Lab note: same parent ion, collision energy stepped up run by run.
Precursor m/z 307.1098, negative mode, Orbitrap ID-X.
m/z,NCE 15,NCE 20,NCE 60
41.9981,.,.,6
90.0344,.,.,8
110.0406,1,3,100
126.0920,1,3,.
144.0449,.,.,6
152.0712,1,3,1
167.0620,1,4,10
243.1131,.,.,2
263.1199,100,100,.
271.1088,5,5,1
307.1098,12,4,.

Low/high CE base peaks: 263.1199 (C14H16FN2O2-) / 110.0406 (C6H5FN-).
Question: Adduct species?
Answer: [M-H]-
Question: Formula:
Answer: C15H17FN2O4
Question: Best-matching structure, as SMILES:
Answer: O=C(CN1CCCCCC1=O)Nc1ccc(F)c(C(=O)O)c1
Question: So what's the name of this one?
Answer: 2-fluoro-5-[2-(2-oxoazepan-1-yl)acetamido]benzoic acid
